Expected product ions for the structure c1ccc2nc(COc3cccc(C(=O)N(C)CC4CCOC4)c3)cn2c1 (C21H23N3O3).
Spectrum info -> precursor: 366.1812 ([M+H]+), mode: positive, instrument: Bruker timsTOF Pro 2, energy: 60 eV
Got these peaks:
ion at 78.035, 9 | ion at 105.046, 50 | ion at 131.061, 100 | ion at 132.069, 37 | ion at 195.092, 6 | ion at 206.084, 3 | ion at 223.087, 4 | ion at 234.079, 3
CCS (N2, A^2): 185.1
